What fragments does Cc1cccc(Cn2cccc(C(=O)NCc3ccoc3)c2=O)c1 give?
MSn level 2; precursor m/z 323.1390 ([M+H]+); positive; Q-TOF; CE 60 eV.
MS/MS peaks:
less abundant (5 to 30%)	77.0388 [C6H5+], 79.0545 [C6H7+], 81.0337 [C5H5O+], 103.0544 [C8H7+]
abundant (over 30%)	105.0701 [C8H9+]
